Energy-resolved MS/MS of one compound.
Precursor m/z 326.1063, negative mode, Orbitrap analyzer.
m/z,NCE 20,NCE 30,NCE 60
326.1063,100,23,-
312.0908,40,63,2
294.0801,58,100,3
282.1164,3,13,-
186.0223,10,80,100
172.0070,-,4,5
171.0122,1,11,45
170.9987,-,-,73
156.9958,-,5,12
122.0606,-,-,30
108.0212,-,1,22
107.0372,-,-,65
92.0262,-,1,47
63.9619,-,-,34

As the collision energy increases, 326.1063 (C15H20NO5S-) gives way to 186.0223 (C7H8NO3S-) as the dominant ion.
1. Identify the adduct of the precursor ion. [M-H]-
2. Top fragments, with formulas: 312.0908 C14H18NO5S-; 294.0801 C14H16NO4S-; 282.1164 C14H20NO3S-; 186.0223 C7H8NO3S-; 171.0122 C7H7O3S-; 170.9987 C6H5NO3S-; 156.9958 C6H5O3S-; 122.0606 C7H8NO-
3. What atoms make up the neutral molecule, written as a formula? C15H21NO5S
4. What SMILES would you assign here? COc1cccc(S(=O)(=O)N2CCC(CCC(=O)O)CC2)c1
